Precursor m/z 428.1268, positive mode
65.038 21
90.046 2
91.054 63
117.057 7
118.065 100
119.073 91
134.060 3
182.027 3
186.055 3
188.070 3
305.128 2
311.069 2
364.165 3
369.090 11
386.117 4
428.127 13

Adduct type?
[M+H]+
Based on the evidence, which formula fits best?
C21H21N3O5S
Which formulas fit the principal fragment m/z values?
386.117 C19H20N3O4S+; 369.090 C19H17N2O4S+; 182.027 C8H8NO2S+; 119.073 C8H9N+; 118.065 C8H8N+; 117.057 C8H7N+; 91.054 C7H7+
Assigned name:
N-{4-[3-(2,3-DIHYDRO-1H-INDOLE-1-SULFONYL)-4-METHOXYPHENYL]-3-METHYL-1,2-OXAZOL-5-YL}ACETAMIDE
Identify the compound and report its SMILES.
COc1ccc(-c2c(C)noc2NC(C)=O)cc1S(=O)(=O)N1CCc2ccccc21
Instrument:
Orbitrap ID-X, MSn scans merged into one pseudo-MS2
Which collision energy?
stepped or merged NCE 15/20/40/60
